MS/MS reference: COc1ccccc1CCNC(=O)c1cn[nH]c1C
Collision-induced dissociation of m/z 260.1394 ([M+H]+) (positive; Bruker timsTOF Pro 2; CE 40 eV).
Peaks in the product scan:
77.040	4	C6H5+
79.056	7	C6H7+
82.030	3
103.055	9	C8H7+
105.071	29	C8H9+
109.040	100	C5H5N2O+
120.058	4	C6H6N3+
135.081	48	C9H11O+
Collision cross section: 160.1
